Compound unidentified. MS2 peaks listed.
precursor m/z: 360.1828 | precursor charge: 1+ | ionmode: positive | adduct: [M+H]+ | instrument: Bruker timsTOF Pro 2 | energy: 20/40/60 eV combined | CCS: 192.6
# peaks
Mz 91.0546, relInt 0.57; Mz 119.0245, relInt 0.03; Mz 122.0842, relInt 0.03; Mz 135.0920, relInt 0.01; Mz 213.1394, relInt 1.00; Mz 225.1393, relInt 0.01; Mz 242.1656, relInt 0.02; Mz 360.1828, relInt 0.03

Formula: C21H21N5O
Name: 5-[2-(1-benzyl-1H-imidazol-2-yl)-3,3-dimethylazetidine-1-carbonyl]-1H-pyrrole-2-carbonitrile
Smiles: CC1(C)CN(C(=O)c2ccc(C#N)[nH]2)C1c1nccn1Cc1ccccc1
